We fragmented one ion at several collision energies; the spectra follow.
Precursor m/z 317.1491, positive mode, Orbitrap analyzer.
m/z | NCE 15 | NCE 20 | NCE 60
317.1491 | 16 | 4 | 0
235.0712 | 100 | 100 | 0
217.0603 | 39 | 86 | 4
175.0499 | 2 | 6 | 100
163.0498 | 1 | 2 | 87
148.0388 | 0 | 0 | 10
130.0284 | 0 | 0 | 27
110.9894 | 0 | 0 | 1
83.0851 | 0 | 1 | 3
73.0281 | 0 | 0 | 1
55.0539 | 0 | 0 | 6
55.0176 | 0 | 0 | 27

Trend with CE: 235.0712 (C11H11N2O4+) dominant early, 175.0499 (C9H7N2O2+) dominant late.
Question: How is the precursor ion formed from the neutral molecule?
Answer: [M+H]+
Question: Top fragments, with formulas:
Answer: 235.0712 C11H11N2O4+, 217.0603 C11H9N2O3+, 175.0499 C9H7N2O2+, 163.0498 C8H7N2O2+, 55.0176 C3H3O+
Question: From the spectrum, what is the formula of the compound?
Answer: C17H20N2O4
Question: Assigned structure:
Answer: O=C(CCn1[nH]c(=O)c2ccccc2c1=O)OC1CCCCC1
